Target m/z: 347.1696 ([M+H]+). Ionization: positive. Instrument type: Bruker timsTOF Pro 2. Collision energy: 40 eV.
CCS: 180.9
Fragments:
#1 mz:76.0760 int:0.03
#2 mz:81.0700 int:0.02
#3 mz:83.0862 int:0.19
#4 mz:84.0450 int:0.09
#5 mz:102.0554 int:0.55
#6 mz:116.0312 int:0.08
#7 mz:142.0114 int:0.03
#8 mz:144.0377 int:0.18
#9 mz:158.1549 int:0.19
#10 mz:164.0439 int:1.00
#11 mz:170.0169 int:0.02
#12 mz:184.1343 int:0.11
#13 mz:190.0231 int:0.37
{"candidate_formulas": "C15H21F3N4O2 (+1.9 ppm), C17H28ClFN2S (-6.5 ppm), C14H29Cl2FN2O2 (+9.6 ppm); 59 CHNOPSFCl formulas within 10 ppm", "formula": "C15H21F3N4O2", "precursor_ion": "C15H22F3N4O2+", "fragments": "190.0231 C6H3F3N3O+; 164.0439 C5H5F3N3+; 158.1549 C9H20NO+; 102.0554 C4H8NO2+; 83.0862 C6H11+", "smiles": "CC(O)CN(C(=O)Nc1ccc(C(F)(F)F)nn1)C1CCCCC1", "name": "3-cyclohexyl-3-(2-hydroxypropyl)-1-[6-(trifluoromethyl)pyridazin-3-yl]urea"}
